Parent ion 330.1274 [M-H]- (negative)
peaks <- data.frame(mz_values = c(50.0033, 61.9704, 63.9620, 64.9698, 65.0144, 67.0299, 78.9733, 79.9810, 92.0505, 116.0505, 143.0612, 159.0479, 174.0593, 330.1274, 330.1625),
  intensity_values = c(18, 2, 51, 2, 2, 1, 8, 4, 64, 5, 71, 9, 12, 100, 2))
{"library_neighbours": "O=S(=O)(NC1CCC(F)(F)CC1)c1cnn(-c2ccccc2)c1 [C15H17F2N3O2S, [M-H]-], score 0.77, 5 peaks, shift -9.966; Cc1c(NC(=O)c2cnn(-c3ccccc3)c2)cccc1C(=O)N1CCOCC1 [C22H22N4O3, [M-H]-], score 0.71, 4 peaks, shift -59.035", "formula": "C17H21N3O2S", "smiles": "O=S(=O)(CC1CC2(CC2)C1)NCc1ccccc1-n1ccnc1", "instrument": "Orbitrap ID-X, MSn scans merged into one pseudo-MS2", "collision_energy": "stepped or merged NCE 20/40/45/60"}
